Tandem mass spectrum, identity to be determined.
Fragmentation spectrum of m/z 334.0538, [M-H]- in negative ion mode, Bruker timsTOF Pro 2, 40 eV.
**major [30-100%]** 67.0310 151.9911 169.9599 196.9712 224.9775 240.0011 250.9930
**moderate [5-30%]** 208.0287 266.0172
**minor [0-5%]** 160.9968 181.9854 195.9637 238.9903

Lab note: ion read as [M-H]-, so M = 334.0538 + 1.0073 = 335.0611 Da.
Elemental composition C14H14ClN5OS (+0.9 ppm, RDBE 10), picked from 91 formulas within 10 ppm.
With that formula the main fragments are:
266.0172 C11H9ClN3OS-, loss of C3H4N2
250.9930 C10H6ClN3OS-, loss of C4H7N2
240.0011 C9H7ClN3OS-, loss of C5H6N2
224.9775 C8H4ClN3OS-, loss of C6H9N2
208.0287 C9H7ClN3O-, loss of C5H6N2S
67.0310 C3H3N2-, loss of C11H10ClN3OS
Structural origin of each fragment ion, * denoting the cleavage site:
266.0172 *CCSc1nnc(-c2cc(Cl)ccc2OC)[nH]1
250.9930 *CCSc1nnc(-c2cc(Cl)ccc2O*)[nH]1
240.0011 *Sc1nnc(-c2cc(Cl)ccc2OC)[nH]1
224.9775 *Oc1ccc(Cl)cc1-c1nnc(S*)[nH]1
Assigned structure COc1ccc(Cl)cc1-c1nnc(SCCn2cccn2)[nH]1; molecular formula C14H14ClN5OS.
